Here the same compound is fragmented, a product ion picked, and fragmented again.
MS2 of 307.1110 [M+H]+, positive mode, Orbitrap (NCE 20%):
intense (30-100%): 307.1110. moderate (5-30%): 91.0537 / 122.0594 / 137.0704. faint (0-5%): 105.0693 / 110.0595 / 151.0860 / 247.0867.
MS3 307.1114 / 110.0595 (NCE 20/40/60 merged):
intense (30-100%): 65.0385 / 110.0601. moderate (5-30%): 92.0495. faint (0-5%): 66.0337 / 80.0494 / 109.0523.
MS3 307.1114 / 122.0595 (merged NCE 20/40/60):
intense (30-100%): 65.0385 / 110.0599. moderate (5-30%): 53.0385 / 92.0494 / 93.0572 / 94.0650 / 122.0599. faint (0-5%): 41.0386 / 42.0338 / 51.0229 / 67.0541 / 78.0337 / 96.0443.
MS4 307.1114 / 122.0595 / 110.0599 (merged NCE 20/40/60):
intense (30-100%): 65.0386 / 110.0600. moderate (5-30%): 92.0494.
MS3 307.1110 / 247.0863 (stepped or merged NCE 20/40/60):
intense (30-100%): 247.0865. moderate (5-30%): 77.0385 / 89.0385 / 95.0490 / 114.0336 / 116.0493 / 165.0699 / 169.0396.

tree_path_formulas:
C15H19N2O3S+, minus C9H11NO2S gives C6H8NO+
C15H19N2O3S+, minus C8H11NO2S gives C7H8NO+, minus C gives C6H8NO+
1. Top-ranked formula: C15H18N2O3S
2. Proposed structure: COc1ncccc1CN(C)S(=O)(=O)Cc1ccccc1
3. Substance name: N-[(2-METHOXYPYRIDIN-3-YL)METHYL]-N-METHYL-1-PHENYLMETHANESULFONAMIDE
